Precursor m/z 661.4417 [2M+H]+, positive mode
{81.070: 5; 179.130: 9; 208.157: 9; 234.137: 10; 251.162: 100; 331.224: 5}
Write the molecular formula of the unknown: C17H26N6O. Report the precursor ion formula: C34H53N12O2+. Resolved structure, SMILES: C1(N2CCn3c(CC)nnc3C2)CN(C(=O)NC2C=CCCC2)C1. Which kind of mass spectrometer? Bruker timsTOF Pro 2. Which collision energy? 60 eV. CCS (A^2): 254.3.
